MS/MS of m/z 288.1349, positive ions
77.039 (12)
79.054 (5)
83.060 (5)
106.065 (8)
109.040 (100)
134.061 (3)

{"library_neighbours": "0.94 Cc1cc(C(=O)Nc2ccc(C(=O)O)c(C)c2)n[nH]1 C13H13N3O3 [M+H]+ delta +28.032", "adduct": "[M+H]+", "formula": "C15H17N3O3", "precursor_ion": "C15H18N3O3+", "diagnostic_ions": "77.039 = phenyl", "name": "4-(1-ethyl-3-methyl-1H-pyrazole-5-amido)-2-methylbenzoic acid", "smiles": "c1(C(=O)O)ccc(NC(=O)c2cc(C)nn2CC)cc1C", "instrument": "Bruker timsTOF Pro 2", "collision_energy": "60 eV", "ccs": "176.1"}
